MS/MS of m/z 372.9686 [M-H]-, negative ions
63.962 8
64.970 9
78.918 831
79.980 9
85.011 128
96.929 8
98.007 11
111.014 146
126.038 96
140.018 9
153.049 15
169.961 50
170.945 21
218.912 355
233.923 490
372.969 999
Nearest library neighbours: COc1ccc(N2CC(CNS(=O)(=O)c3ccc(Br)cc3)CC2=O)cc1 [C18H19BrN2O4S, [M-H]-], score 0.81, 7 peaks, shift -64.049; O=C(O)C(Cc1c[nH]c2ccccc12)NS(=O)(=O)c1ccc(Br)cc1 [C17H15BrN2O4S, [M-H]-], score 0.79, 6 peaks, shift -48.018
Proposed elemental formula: C13H15BrN2O2S2
Telltale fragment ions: 78.918 = bromide
Which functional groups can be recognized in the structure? sulfonamide; benzene ring; thiazole; aryl bromide
Enter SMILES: Cc1nc(C)c(CCNS(=O)(=O)c2ccc(Br)cc2)s1
Instrument: Orbitrap ID-X
Collision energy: stepped or merged NCE 20/45/60
